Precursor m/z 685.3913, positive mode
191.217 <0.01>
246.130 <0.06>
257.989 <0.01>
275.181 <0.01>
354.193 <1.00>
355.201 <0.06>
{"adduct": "[2M+Na]+", "neutral_mass": "331.2008", "formula": "C17H25N5O2", "instrument": "Bruker timsTOF Pro 2", "collision_energy": "60 eV", "ccs": "263.9"}
